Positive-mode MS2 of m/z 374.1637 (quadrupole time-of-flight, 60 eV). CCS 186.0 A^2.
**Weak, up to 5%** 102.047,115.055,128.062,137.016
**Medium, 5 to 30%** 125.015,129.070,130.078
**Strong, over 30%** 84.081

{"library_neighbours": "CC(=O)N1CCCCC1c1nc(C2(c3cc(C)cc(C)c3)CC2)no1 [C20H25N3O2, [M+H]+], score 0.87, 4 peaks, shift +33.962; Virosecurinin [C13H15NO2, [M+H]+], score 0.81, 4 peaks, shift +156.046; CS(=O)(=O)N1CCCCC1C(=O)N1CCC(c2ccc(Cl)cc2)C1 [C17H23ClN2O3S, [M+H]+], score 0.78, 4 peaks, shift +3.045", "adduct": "[M+H]+", "formula": "C20H24ClN3O2", "fragments": "130.078 C10H10+; 129.070 C10H9+; 84.081 C5H10N+", "groups": "amide, benzene ring, piperidine, aryl chloride", "smiles": "CCC(=O)N1CCCCC1c1nc(C2(c3cccc(Cl)c3)CCC2)no1"}
